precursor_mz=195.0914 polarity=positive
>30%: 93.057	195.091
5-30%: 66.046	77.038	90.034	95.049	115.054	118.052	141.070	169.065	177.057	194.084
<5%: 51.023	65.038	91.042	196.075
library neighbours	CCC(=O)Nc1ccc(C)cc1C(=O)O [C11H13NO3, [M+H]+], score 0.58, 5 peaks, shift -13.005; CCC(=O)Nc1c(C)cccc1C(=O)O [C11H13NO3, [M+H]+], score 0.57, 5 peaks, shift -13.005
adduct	[M+H]+
formula	C13H10N2
class	Benzoquinolines
name	aminacrine
smiles	Nc1c2ccccc2nc2ccccc12
instrument	Orbitrap ID-X, MSn scans merged into one pseudo-MS2
collision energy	merged NCE 20/40/60/75
